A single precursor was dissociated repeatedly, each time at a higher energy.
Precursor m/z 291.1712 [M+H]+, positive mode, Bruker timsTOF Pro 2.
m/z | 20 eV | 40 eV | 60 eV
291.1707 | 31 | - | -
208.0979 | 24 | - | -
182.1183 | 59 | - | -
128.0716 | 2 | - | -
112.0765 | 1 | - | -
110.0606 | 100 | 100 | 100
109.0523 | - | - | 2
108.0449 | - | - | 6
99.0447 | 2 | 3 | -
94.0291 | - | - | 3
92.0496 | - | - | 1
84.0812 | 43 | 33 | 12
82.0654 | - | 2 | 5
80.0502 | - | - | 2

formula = C16H22N2O3
smiles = Cc1cnccc1OC1CCN(C(=O)C2CCOC2)CC1
